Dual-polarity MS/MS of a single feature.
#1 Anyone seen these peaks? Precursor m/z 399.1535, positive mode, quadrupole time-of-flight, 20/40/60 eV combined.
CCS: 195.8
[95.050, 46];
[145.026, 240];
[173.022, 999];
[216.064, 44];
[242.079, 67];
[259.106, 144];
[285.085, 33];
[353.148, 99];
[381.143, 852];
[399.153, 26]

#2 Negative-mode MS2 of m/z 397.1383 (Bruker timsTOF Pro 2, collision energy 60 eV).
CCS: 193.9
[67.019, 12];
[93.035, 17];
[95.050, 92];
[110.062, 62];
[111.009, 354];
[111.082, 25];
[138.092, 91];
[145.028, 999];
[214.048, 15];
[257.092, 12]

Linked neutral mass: 398.1462 from 399.1535 as [M+H]+; 398.1456 from 397.1383 as [M-H]-
Formula: C19H21F3N2O4
Fragments: from the [M-H]- precursor, 145.028 C7H4F3-; 138.092 C8H12NO-; 111.009 C5H3O3-; 110.062 C6H8NO-; 95.050 C6H7O-
Smiles: O=C(CC1(C(=O)O)CCC1)N1CCN(C(=O)c2ccc(C(F)(F)F)cc2)CC1
